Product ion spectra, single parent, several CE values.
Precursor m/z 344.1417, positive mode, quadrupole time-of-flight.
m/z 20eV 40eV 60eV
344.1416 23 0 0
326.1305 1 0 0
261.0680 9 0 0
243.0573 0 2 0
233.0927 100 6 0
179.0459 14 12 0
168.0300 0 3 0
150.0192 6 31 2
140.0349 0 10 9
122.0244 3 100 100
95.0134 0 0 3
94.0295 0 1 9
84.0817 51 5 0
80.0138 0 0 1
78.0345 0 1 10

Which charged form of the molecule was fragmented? [M+H]+. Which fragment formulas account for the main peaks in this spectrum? 233.0927 C12H13N2O3+; 179.0459 C8H7N2O3+; 150.0192 C7H4NO3+; 84.0817 C5H10N+. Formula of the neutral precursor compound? C18H18FN3O3. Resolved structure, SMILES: O=C(O)c1ccc(C(=O)N2CCC(Nc3ccc(F)cc3)CC2)nc1.
